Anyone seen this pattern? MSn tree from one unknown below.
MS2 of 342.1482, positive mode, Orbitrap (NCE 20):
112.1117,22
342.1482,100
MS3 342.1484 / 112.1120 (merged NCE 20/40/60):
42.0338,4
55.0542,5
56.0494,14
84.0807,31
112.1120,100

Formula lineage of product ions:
C15H24N3O4S+, minus C8H10N2O4S gives C7H14N+
1. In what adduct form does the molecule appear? [M+H]+
2. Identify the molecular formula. C15H23N3O4S
3. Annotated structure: CCN1CCCC1CNC(=O)c1cc(S(N)(=O)=O)ccc1OC
4. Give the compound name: Levosulpiride
